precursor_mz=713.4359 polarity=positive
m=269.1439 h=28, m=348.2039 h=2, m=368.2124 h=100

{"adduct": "[2M+Na]+", "formula": "C17H29F2N3O2", "fragments": "269.1439 C12H20F2N2NaO+", "smiles": "CC(C)(C)NC(=O)N1CCC(NC(=O)C2CCC(F)(F)CC2)CC1", "instrument": "Bruker timsTOF Pro 2", "collision_energy": "60 eV", "ccs": "257.6"}
